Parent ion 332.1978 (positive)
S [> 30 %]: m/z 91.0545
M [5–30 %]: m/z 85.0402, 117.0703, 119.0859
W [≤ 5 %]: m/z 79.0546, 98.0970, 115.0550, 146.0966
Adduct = [M+H]+
Candidate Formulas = C16H30NO4P (-2.2 ppm), C18H25N3O3 (+2.8 ppm), C12H26N7O2P (+5.9 ppm); 23 CHNOPSFCl formulas within 10 ppm
Formula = C18H25N3O3
Precursor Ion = C18H26N3O3+
Fragments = 146.0966 C10H12N+; 119.0859 C9H11+; 117.0703 C9H9+; 115.0550 C9H7+; 98.0970 C6H12N+; 91.0545 C7H7+; 85.0402 C3H5N2O+
Smiles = C(C(=O)N1CC(O)CCC1C)N1CCC(c2ccccc2)NC1=O
Name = rac-1-{2-[(2R,5R)-5-hydroxy-2-methylpiperidin-1-yl]-2-oxoethyl}-4-phenyl-1,3-diazinan-2-one
Instrument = Bruker timsTOF Pro 2
Collision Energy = 60 eV
Ccs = 181.2
